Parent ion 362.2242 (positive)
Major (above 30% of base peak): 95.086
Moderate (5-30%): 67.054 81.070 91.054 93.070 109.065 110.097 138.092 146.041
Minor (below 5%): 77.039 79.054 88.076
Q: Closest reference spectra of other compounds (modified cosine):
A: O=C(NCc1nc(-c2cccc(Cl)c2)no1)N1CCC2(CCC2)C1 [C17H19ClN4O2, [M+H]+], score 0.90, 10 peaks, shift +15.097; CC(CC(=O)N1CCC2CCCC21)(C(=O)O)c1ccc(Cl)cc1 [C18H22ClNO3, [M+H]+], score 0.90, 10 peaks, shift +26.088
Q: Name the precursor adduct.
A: [M+H]+
Q: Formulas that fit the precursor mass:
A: C20H28FN3O2 (+1.0 ppm), C17H29F2N3O3 (-2.1 ppm), C15H31N5O3S (+6.0 ppm), C17H29F6N (-9.7 ppm); 28 CHNOPSFCl formulas within 10 ppm
Q: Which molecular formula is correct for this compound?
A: C20H28FN3O2
Q: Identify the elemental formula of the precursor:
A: C20H29FN3O2+
Q: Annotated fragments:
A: 138.092 C8H12NO+, 95.086 C7H11+, 67.054 C5H7+
Q: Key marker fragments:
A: 91.054 = benzyl/tropylium; 77.039 = phenyl
Q: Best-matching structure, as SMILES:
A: O=C(NCC(c1ccccc1F)N1CCOCC1)N1CCC2CCCC21
Q: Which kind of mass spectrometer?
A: Bruker timsTOF Pro 2
Q: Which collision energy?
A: 60 eV
Q: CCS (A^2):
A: 187.4
